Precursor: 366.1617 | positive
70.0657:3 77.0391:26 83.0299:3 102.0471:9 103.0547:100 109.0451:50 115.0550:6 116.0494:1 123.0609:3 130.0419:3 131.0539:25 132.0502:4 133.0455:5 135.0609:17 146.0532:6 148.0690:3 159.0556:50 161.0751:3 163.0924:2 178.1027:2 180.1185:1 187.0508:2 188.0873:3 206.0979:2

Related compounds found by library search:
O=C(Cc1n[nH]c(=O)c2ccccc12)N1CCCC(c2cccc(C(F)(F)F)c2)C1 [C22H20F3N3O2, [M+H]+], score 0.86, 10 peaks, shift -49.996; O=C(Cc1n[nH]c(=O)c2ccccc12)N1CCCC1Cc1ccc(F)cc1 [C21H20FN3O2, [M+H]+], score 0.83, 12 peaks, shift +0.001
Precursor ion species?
[M+H]+
State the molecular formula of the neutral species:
C21H20FN3O2
Key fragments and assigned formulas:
159.0556 C9H7N2O+, 135.0609 C9H8F+, 109.0451 C7H6F+, 103.0547 C8H7+, 77.0391 C6H5+
Diagnostic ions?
109.0451 = fluorobenzyl; 77.0391 = phenyl; 70.0657 = pyrrolinium (proline/pyrrolidine immonium)
Candidate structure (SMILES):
c1cccc2c(=O)[nH]nc(CC(=O)N3CCCC3Cc3cccc(F)c3)c12
MS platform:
Bruker timsTOF Pro 2
Collision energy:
60 eV
Collision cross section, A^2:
178.3
